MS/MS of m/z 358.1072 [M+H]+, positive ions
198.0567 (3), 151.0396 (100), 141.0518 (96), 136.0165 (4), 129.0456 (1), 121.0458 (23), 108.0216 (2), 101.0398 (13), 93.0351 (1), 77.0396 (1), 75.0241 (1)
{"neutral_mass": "357.0988", "formula": "C17H15F4NO3", "precursor_ion": "C17H16F4NO3+", "fragments": "151.0396 C8H7O3+", "smiles": "c1(C(=O)NC(C)c2ccc(F)cc2F)cccc(OC)c1OC(F)F", "instrument": "Bruker timsTOF Pro 2", "collision_energy": "40 eV", "ccs": "175.4"}
